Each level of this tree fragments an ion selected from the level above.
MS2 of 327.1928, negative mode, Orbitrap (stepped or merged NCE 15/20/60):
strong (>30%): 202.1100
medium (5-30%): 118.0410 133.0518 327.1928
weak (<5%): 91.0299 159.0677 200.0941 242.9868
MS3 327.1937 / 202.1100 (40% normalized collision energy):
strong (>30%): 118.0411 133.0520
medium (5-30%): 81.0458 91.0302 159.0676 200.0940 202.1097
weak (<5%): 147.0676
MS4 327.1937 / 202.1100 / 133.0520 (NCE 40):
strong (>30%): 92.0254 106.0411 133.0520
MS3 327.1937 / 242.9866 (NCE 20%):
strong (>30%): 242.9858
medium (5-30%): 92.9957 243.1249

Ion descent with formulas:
C17H23N6O-, minus C7H11NO gives C10H12N5-, minus C4H7N gives C6H5N4-
Q: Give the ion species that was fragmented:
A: [M-H]-
Q: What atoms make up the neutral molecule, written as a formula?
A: C17H24N6O
Q: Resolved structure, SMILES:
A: CC1CCCC1NC(=O)N1CCC(Nc2ccc3nccn3n2)C1
